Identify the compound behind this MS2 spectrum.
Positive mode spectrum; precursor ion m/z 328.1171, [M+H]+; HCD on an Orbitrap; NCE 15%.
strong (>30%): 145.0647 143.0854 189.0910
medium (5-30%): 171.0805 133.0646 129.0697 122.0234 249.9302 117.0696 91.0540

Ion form [M+H]+; neutral M computed as 328.1171 - 1.0073 = 327.1098.
Filtering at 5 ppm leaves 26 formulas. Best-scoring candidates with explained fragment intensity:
C13H18ClN5O3 0.0 ppm, 95%
C12H18N5O4P +0.6 ppm, 95%
C18H17NO5 -2.6 ppm, 95%
Equal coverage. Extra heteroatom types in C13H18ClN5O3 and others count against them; C18H17NO5 stands (-2.6 ppm, RDBE 11).
Fragment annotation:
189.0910 C12H13O2+, loss of C6H5NO3
171.0805 C12H11O+, loss of C6H7NO4
145.0647 C10H9O+, loss of C8H9NO4
143.0854 C11H11+, loss of C7H7NO5
133.0646 C9H9O+, loss of C9H9NO4
129.0697 C10H9+, loss of C8H9NO5
122.0234 C6H4NO2+, loss of C12H14O3
117.0696 C9H9+, loss of C9H9NO5
91.0540 C7H7+, loss of C11H11NO5; benzyl/tropylium
Structural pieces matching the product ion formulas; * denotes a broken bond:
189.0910 *CC1CC(Cc2ccccc2)C(=O)O1
145.0647 *CC(Cc1ccccc1)C(*)=O
133.0646 *C(=O)C(*)Cc1ccccc1
122.0234 *c1ccccc1[N+](=O)[O-]
What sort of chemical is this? Nitrobenzenes
Identification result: 3BDO (C18H17NO5) with SMILES O=C1OC(COc2ccccc2[N+](=O)[O-])CC1Cc1ccccc1.
